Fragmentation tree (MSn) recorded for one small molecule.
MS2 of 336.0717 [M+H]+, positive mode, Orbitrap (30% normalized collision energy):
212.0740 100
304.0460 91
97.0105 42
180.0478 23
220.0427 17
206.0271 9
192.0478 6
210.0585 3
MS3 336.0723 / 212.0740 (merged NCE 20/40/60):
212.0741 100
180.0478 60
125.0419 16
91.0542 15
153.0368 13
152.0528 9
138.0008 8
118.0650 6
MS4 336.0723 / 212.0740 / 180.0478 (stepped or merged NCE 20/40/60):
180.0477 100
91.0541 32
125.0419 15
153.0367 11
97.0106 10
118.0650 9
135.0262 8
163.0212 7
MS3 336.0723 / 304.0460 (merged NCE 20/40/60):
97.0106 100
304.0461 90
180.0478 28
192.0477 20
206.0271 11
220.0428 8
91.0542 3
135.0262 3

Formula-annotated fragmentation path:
C16H18NO3S2+, minus C6H4OS gives C10H14NO2S+, minus CH4O gives C9H10NOS+
C16H18NO3S2+, minus CH4O gives C15H14NO2S2+
Question: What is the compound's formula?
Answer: C16H17NO3S2
Question: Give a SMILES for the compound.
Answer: COC(=O)c1c(NC(=O)Cc2cccs2)sc2c1CCCC2
